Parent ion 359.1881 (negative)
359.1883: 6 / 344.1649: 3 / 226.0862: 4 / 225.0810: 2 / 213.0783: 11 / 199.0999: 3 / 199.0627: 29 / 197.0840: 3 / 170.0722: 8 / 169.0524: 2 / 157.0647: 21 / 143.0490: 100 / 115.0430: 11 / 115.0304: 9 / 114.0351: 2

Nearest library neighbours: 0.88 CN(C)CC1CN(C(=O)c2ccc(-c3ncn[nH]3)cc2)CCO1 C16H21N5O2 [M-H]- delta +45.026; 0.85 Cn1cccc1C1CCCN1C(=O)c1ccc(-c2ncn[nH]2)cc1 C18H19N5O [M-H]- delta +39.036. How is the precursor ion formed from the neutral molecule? [M-H]-. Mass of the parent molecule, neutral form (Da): 360.1950. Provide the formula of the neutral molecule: C22H24N4O. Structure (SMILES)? CCc1ccc(C2CCN(C(=O)c3ccc(-c4ncn[nH]4)cc3)CC2)cc1. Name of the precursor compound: 4-(4-ethylphenyl)-1-[4-(1H-1,2,4-triazol-5-yl)benzoyl]piperidine. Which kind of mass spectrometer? Bruker timsTOF Pro 2. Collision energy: 60 eV. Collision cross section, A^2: 208.5.
